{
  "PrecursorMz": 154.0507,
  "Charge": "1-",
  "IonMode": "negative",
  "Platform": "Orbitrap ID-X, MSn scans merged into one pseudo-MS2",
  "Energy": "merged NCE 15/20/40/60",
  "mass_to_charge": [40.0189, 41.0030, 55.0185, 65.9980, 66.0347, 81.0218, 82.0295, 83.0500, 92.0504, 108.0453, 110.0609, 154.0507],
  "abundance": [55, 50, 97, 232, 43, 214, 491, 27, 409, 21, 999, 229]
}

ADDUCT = [M-H]-
NEUTRAL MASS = 155.0582
FORMULA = C7H9NO3
RDBE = 4
SMILES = CCc1noc(C)c1C(=O)O
